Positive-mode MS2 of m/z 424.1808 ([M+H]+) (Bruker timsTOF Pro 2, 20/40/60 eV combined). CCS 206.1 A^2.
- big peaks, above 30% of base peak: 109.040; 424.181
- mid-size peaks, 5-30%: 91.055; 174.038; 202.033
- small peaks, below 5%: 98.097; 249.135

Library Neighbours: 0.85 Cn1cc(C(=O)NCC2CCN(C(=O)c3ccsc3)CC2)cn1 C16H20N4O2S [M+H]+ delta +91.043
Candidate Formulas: C22H25N5O2S (+1.5 ppm), C19H24ClF2N7 (-3.4 ppm), C14H21F4N9O2 (-4.5 ppm); 147 CHNOPSFCl formulas within 10 ppm
Formula: C22H25N5O2S
Diagnostic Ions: 91.055 = benzyl/tropylium
Name: N-{[1-(2-benzyl-1,3-thiazole-5-carbonyl)piperidin-4-yl]methyl}-1-methyl-1H-pyrazole-4-carboxamide
Smiles: Cn1cc(C(=O)NCC2CCN(C(=O)c3cnc(Cc4ccccc4)s3)CC2)cn1
